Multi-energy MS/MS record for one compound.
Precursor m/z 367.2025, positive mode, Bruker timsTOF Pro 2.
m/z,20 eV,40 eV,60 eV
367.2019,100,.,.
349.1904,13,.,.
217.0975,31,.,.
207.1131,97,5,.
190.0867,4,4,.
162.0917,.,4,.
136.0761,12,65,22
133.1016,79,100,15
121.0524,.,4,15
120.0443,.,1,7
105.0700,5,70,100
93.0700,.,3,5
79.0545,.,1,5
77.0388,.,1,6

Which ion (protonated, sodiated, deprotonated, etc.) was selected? [M+H]+. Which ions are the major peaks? 349.1904 C22H25N2O2+; 217.0975 C12H13N2O2+; 207.1131 C11H15N2O2+; 136.0761 C8H10NO+; 133.1016 C10H13+; 121.0524 C7H7NO+. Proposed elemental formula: C22H26N2O3. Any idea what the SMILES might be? COc1ccccc1N1CCC(NC(=O)C(C)(C)c2ccccc2C)C1=O. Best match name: N-[1-(2-methoxyphenyl)-2-oxopyrrolidin-3-yl]-2-methyl-2-(2-methylphenyl)propanamide.
